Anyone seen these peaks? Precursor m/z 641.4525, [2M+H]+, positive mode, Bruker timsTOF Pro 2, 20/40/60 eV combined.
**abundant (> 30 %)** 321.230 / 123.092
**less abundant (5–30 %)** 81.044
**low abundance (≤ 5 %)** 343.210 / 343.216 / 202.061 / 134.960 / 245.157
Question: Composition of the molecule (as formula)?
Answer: C17H28N4O2
Question: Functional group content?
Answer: amide, tertiary amine, pyrazole
Question: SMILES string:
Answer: CC(C)n1cc(CN2CCCN(C(=O)C3CCOC3)CC2)cn1
Question: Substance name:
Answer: 1-(oxolane-3-carbonyl)-4-{[1-(propan-2-yl)-1H-pyrazol-4-yl]methyl}-1,4-diazepane
